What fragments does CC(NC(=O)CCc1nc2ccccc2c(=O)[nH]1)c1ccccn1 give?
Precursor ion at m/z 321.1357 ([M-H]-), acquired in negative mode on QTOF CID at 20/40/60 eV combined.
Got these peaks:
major (>30%): 171.057; 199.052; 321.136
moderate (5-30%): 158.049; 173.073
minor (<5%): 116.038; 144.033; 145.040
Collision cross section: 176.8
